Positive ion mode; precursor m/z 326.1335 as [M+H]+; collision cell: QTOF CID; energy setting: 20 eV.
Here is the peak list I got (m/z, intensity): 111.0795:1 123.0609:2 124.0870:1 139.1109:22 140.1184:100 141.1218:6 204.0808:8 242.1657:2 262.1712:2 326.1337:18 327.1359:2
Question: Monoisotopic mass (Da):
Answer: 325.1260
Question: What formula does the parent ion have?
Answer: C15H21FN3O2S+
Question: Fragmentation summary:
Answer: 140.1184 C7H14N3+
Question: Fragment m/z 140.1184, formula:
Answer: C7H14N3+
Question: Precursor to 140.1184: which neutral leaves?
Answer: C8H7FO2S
Question: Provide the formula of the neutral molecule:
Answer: C15H20FN3O2S
Question: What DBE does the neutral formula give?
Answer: 7
Question: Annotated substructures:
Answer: benzene ring; aryl fluoride
Question: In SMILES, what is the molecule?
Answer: CC(C)c1nnc(CS(=O)(=O)C(C)c2ccc(F)cc2)n1C
